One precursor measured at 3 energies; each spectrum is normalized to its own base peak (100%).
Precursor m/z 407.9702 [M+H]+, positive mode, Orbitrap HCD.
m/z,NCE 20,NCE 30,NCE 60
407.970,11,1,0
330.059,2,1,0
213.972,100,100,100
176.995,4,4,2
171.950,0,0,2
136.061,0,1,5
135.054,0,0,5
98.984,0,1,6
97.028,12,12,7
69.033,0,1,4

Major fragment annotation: 213.972 C5H5BrN5+; 97.028 C5H5O2+
What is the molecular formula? C10H11BrN5O6P
Assign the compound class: Cyclic purine nucleotides
Resolved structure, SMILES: Nc1ncnc2c1nc(Br)n2C1OC2COP(=O)(O)OC2C1O
Can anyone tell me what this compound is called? 8-Br-cAMP
